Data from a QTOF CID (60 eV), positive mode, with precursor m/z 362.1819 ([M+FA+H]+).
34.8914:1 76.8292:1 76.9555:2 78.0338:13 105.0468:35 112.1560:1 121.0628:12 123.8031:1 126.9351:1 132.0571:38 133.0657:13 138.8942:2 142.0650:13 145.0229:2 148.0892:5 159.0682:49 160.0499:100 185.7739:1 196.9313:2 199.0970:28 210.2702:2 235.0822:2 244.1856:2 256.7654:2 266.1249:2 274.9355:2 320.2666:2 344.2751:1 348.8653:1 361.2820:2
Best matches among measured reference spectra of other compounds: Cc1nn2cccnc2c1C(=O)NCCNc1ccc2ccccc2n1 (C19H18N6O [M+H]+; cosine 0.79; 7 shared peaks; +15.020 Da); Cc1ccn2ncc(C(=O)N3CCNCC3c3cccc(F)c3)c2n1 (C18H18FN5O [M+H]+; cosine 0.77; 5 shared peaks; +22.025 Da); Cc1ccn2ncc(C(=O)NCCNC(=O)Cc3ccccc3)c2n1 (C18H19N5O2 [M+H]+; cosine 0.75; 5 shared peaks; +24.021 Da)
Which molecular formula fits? C16H21N5O2
Structural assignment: COC1CC(CNC(=O)c2cc[nH]c2C)N(c2ccncn2)C1
